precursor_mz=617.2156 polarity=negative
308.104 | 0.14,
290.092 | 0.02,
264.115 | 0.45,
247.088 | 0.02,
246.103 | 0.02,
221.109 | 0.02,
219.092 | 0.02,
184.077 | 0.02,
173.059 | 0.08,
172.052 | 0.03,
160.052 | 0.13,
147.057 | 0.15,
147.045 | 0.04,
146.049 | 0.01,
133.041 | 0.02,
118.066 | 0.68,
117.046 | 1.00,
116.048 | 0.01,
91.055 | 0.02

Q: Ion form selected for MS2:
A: [2M-H]-
Q: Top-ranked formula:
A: C17H15N3O3
Q: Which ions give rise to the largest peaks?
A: 264.115 C16H14N3O-; 118.066 C8H8N-; 117.046 C7H5N2-
Q: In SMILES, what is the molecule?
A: O=C(NC(Cc1ccccc1)C(=O)O)c1ccc2nccn2c1
Q: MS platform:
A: Bruker timsTOF Pro 2
Q: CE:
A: 60 eV
Q: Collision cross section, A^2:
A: 235.8
